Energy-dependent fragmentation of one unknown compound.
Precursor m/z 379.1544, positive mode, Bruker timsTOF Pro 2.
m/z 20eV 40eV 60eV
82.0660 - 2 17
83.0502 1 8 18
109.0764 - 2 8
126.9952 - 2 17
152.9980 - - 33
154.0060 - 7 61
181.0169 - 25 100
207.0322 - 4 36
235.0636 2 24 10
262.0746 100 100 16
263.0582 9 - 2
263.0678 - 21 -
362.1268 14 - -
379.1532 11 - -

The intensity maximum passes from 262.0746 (C13H13ClN3O+) at low energy to 181.0169 (C8H6ClN2O+) at high energy.
ADDUCT	[M+H]+
FORMULA	C18H23ClN4O3
SMILES	CC(C)(CC(N)=O)NC(=O)C1CCN(c2noc3ccc(Cl)cc23)CC1
